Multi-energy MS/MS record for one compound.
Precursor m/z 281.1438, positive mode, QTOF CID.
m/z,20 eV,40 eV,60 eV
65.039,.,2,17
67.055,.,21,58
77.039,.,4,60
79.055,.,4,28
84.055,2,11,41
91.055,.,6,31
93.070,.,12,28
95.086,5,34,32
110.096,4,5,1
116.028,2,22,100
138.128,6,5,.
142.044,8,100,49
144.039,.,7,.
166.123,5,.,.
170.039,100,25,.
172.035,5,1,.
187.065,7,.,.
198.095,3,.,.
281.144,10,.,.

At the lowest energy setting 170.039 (C6H8N3OS+) is the base peak; at the highest, 116.028 (C3H6N3S+) is.
{"adduct": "[M+H]+", "fragments": "170.039 C6H8N3OS+; 142.044 C5H8N3S+; 116.028 C3H6N3S+; 95.086 C7H11+; 93.070 C7H9+; 91.055 C7H7+; 84.055 C3H6N3+; 79.055 C6H7+", "formula": "C13H20N4OS", "smiles": "CC(Sc1nncn1C)C(=O)NCC1(C2CC2)CC1"}
